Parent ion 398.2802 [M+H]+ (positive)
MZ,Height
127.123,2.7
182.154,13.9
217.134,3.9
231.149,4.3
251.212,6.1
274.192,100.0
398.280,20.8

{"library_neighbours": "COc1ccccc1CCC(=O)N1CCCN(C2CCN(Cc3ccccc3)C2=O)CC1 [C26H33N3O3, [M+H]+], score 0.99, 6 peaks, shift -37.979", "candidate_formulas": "C24H35N3O2 (0.0 ppm), C19H35F4N3O (+3.3 ppm), C22H40NO3P (-4.2 ppm), C14H36FN9OS (-4.6 ppm); 16 CHNOPSFCl formulas within 5 ppm", "formula": "C24H35N3O2", "fragments": "274.192 C16H24N3O+; 251.212 C15H27N2O+; 231.149 C14H19N2O+; 217.134 C13H17N2O+; 182.154 C11H20NO+", "smiles": "O=C(CC1CCCCC1)N1CCCN(C2CCN(Cc3ccccc3)C2=O)CC1", "instrument": "Orbitrap ID-X", "collision_energy": "NCE 30"}
